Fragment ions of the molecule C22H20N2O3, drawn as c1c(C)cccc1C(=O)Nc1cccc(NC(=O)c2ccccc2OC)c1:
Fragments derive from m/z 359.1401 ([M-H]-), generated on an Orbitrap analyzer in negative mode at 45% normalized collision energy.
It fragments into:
> 30 %: m/z 251.0816
5–30 %: m/z 253.0609	159.0195	103.0395	133.0402
≤ 5 %: m/z 41.9981	208.0759
